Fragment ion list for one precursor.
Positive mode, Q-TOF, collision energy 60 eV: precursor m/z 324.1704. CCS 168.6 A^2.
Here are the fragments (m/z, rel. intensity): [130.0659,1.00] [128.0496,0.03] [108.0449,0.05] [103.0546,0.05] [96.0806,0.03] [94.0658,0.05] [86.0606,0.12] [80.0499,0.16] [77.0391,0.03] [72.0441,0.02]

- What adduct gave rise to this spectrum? [M+H]+
- Peak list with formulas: 130.0659 C9H8N+; 108.0449 C6H6NO+; 94.0658 C6H8N+; 86.0606 C4H8NO+; 80.0499 C5H6N+
- m/z 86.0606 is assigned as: C4H8NO+
- Which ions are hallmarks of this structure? 130.0659 = indolylmethyl (quinolinium), 77.0391 = phenyl
- Neutral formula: C19H21N3O2
- Rings/DBs: 11
- Give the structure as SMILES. c1cccc2[nH]cc(CC(=O)N3CCOCC3c3cccn3C)c12
